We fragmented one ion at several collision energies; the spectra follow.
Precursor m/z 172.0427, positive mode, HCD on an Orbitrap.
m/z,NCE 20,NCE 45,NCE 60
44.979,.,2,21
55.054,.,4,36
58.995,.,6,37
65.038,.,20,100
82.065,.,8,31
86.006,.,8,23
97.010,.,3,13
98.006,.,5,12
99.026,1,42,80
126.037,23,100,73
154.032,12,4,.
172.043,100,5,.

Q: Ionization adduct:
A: [M+H]+
Q: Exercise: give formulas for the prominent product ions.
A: 154.032 C7H8NOS+; 126.037 C6H8NS+; 98.006 C4H4NS+; 97.010 C5H5S+; 86.006 C3H4NS+
Q: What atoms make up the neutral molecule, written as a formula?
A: C7H9NO2S
Q: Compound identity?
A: 5-Isopropylthiazole-4-carboxylic acid
Q: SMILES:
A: CC(C)c1scnc1C(=O)O
